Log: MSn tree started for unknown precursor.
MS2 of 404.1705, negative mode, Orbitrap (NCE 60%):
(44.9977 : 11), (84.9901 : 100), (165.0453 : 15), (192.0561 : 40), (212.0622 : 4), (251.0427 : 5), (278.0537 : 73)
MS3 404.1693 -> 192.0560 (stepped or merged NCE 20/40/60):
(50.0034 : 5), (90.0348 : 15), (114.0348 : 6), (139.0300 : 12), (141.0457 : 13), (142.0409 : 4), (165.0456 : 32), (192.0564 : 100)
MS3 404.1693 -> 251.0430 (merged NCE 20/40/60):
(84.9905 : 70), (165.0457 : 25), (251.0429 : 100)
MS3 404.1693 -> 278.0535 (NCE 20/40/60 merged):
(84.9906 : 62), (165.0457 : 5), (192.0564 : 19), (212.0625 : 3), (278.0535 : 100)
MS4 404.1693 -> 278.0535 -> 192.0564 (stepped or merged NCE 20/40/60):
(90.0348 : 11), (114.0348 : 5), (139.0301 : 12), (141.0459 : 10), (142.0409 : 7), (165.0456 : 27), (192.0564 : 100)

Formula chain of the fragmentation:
C20H21F3N5O- -(C8H15F3N2O)-> C12H6N3-
Which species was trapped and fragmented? [M-H]-. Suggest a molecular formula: C20H22F3N5O. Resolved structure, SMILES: CN1CCC(CNc2ccc3ncc(-c4cccc(OC(F)(F)F)c4)n3n2)CC1.
